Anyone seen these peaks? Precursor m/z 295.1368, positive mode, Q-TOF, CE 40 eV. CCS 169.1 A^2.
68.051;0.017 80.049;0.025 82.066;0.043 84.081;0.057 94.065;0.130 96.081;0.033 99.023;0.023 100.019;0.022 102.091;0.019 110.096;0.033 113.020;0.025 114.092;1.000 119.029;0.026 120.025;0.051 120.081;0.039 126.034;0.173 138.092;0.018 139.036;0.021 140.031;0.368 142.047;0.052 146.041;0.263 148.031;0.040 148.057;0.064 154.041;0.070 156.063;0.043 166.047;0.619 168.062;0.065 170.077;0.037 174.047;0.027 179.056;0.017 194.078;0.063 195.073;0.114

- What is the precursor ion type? [M+H]+
- Molecular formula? C14H16F2N4O
- Main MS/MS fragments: 114.092 C6H12NO+, 94.065 C6H8N+, 84.081 C5H10N+
- What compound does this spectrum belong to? 1-{[1-(2,6-difluorophenyl)-1H-1,2,3-triazol-4-yl]methyl}piperidin-4-ol
- Structure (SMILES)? OC1CCN(Cc2cn(-c3c(F)cccc3F)nn2)CC1
